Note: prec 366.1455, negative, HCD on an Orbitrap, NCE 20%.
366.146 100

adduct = [M-H]-
neutral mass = 367.1532
formula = C20H21N3O4
precursor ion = C20H20N3O4-
